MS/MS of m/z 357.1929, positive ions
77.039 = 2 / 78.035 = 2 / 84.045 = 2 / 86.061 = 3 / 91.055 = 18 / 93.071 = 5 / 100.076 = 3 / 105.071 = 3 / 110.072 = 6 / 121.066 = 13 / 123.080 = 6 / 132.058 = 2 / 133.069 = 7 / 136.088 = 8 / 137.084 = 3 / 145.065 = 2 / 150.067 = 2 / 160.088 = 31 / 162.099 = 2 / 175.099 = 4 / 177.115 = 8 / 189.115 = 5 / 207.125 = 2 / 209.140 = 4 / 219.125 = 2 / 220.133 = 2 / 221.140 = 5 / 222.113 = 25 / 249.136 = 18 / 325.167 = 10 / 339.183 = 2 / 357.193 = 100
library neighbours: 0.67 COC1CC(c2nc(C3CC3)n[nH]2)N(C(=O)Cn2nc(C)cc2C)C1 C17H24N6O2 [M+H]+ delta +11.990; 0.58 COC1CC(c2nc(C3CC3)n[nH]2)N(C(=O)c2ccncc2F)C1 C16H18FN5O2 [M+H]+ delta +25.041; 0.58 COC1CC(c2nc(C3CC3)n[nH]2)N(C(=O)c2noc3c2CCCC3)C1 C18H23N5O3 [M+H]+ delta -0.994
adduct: [M+H]+
candidate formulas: C19H24N4O3 (+2.2 ppm), C11H28N6O5S (+4.0 ppm), C15H28F3N2O2P (+4.4 ppm); 50 CHNOPSFCl formulas within 10 ppm
formula: C19H24N4O3
precursor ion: C19H25N4O3+
fragments: 249.136 C12H17N4O2+; 222.113 C12H16NO3+; 160.088 C9H10N3+
groups: amide; methoxy; benzene ring; pyrrolidine
smiles: COC1CC(c2nc(C3CC3)n[nH]2)N(C(=O)COc2ccc(C)cc2)C1
instrument: Bruker timsTOF Pro 2
collision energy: stepped 20/40/60 eV
ccs: 183.7
